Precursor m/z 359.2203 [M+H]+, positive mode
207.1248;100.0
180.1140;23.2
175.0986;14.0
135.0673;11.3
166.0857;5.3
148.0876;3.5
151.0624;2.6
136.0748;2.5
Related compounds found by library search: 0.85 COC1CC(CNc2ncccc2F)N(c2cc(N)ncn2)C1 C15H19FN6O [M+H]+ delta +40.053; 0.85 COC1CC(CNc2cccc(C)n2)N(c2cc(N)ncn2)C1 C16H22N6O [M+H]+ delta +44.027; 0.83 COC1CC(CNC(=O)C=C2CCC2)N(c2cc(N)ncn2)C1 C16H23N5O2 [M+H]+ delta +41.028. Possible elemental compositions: C18H26N6O2 (+3.6 ppm), C22H30O4 (-3.9 ppm), C15H30N6O2S (-5.8 ppm), C11H31FN8S2 (+9.2 ppm), C10H25F3N10O (-9.7 ppm); 40 CHNOPSFCl formulas within 10 ppm. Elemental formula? C18H26N6O2. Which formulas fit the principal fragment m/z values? 207.1248 C10H15N4O+, 180.1140 C9H14N3O+, 175.0986 C9H11N4+. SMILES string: COc1cc(C(C)NCC2CC(OC)CN2c2cc(N)ncn2)ccn1. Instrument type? Bruker timsTOF Pro 2. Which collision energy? 40 eV. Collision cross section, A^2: 186.4.
